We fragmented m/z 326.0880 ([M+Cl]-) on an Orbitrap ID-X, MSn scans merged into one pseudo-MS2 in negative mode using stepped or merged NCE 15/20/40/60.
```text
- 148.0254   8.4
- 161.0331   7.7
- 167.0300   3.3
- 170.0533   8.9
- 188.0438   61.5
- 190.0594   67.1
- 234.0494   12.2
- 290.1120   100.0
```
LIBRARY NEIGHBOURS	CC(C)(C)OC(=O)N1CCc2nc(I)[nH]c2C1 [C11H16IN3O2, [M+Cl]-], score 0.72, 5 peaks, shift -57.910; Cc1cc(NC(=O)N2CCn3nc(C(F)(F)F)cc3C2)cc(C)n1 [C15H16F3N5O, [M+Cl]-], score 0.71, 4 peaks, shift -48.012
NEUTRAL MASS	291.1195
CANDIDATE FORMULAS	C7H17ClF3N7 (0.0 ppm), C12H16F3N3O2 (-3.0 ppm), C18H14FN3 (+4.9 ppm); 11 CHNOPSFCl formulas within 5 ppm
FORMULA	C12H16F3N3O2
SMILES	CC(C)(C)OC(=O)N1CCc2c(C(F)(F)F)n[nH]c2C1
